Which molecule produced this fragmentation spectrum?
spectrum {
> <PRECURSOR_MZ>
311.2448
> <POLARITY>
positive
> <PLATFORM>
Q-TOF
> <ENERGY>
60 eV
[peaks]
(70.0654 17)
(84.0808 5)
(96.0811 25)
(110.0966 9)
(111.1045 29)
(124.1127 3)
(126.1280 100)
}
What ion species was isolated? [M+H]+
Which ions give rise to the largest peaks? 126.1280 C8H16N+; 124.1127 C8H14N+; 111.1045 C7H13N+; 110.0966 C7H12N+; 96.0811 C6H10N+; 84.0808 C5H10N+; 70.0654 C4H8N+
Which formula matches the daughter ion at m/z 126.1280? C8H16N+
Class-specific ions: 70.0654 = pyrrolinium (proline/pyrrolidine immonium)
MolecularFormula: C16H30N4O2
Compound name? N-ethyl-4-[3-methyl-2-(pyrrolidin-1-yl)butanoyl]piperazine-1-carboxamide
SMILES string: CCNC(=O)N1CCN(C(=O)C(C(C)C)N2CCCC2)CC1
